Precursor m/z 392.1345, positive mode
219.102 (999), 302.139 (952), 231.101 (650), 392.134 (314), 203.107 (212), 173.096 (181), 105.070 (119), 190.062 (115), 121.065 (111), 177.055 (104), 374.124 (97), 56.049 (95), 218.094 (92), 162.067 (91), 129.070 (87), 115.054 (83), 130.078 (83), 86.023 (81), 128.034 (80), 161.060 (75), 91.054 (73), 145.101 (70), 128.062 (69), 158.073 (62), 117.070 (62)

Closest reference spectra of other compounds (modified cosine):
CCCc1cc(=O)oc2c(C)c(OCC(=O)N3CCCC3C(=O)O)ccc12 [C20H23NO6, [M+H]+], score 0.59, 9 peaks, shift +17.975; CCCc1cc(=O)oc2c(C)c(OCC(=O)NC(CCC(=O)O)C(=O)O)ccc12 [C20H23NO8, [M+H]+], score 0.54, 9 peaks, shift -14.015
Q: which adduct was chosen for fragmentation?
[M+H]+
Q: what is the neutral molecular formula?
C19H21NO8
What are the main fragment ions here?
302.139 C17H20NO4+; 231.101 C14H15O3+; 219.102 C13H15O3+; 203.107 C13H15O2+; 173.096 C12H13O+
Sum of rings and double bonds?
10
What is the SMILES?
CCCc1cc(=O)oc2c(C)c(OCC(=O)NC(CC(=O)O)C(=O)O)ccc12
What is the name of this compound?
EiM07-16913
MS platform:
Orbitrap ID-X, MSn scans merged into one pseudo-MS2
Collision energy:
stepped or merged NCE 20/30/40/60
